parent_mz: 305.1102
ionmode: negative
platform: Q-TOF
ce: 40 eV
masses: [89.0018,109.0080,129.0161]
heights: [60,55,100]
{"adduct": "[M-H]-", "formula": "C16H16F2N2O2", "rdbe": "9", "smiles": "Cc1c(NC(=O)c2c(F)ccc(O)c2F)cccc1N(C)C"}
